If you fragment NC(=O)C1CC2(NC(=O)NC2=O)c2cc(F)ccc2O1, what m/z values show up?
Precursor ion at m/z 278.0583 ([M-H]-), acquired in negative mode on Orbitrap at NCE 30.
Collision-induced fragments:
41.9980 999 CNO-
149.0399 28
165.0347 27
190.0300 42 C10H5FNO2-
192.0455 450 C10H7FNO2-
207.0201 46
235.0512 92 C11H8FN2O3-
278.0570 512 C12H9FN3O4-
